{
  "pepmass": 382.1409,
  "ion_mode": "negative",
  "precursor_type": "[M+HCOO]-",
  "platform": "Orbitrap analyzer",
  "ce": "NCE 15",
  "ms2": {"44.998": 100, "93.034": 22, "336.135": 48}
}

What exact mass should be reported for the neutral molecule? 337.1426. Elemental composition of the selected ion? C20H20N3O5-. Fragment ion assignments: 336.135 C19H18N3O3-, 93.034 C6H5O-. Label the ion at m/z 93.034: C6H5O-. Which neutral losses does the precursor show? CH2O2 (formic acid from the adduct) to 336.135. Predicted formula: C19H19N3O3. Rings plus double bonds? 12. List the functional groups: amide, benzene ring, pyridine. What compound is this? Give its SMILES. Cc1noc(C)c1CC(=O)NCc1cccnc1Oc1ccccc1. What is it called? 2-(3,5-DIMETHYL-1,2-OXAZOL-4-YL)-N-[(2-PHENOXYPYRIDIN-3-YL)METHYL]ACETAMIDE.
